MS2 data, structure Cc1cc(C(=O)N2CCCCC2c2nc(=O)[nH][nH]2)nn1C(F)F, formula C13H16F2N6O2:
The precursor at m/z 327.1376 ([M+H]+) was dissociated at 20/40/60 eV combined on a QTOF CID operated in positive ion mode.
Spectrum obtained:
[159.0368] 1000
[109.0403] 848
[327.1383] 297
[152.0822] 284
[287.1258] 282
[307.1321] 194
[259.1307] 147
[242.1090] 113
[178.0979] 110
[84.0815] 102
[228.0951] 78
[309.1276] 45
[179.0958] 36
[260.1285] 29
[245.1038] 28
[81.0454] 28
[98.0355] 28
[131.0419] 27
[70.0659] 26
[124.0510] 25
CCS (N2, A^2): 173.4
